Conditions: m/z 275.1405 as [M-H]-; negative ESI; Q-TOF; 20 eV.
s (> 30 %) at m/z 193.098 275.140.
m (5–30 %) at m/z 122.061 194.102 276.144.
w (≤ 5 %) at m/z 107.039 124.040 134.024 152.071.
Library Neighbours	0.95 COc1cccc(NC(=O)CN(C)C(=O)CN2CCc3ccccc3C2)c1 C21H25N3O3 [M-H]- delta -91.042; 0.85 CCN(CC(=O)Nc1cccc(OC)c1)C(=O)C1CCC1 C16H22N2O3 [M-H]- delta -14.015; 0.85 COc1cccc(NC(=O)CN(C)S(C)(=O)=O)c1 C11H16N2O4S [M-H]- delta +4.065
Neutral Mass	276.1474
Formula	C15H20N2O3
Groups	amide, methoxy, benzene ring
Smiles	COc1cccc(NC(=O)CN(C)C(=O)C2CCC2)c1
Name	2-(1-cyclobutyl-N-methylformamido)-N-(3-methoxyphenyl)acetamide
